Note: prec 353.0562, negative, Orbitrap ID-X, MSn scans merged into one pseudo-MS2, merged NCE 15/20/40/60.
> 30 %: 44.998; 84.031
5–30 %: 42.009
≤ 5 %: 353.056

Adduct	[M+HCOO]-
Formula	C12H10ClFN6O
Smiles	c1(CNn2nnnc2N)ccc(-c2ccc(F)c(Cl)c2)o1
